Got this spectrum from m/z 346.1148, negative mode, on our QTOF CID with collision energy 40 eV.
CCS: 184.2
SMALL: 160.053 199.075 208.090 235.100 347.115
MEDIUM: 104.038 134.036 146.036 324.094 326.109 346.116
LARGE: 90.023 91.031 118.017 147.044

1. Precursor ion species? [M-H]-
2. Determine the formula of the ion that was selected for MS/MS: C16H17FN5OS-
3. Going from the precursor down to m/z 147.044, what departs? C9H12FN2S
4. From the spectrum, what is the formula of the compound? C16H18FN5OS
5. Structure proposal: Cc1nc(CN2CC(F)CC2CNC(=O)c2cc(C#N)c[nH]2)cs1
